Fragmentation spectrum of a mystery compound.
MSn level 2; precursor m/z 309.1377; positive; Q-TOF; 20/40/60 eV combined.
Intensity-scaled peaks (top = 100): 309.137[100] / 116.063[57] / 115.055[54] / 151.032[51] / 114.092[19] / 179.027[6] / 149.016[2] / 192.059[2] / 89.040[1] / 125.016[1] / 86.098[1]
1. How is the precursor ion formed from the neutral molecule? [M+H]+
2. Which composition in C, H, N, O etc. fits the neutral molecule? C16H21ClN2O2
3. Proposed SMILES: CN1CCOC(CNC(=O)C2(c3cccc(Cl)c3)CC2)C1
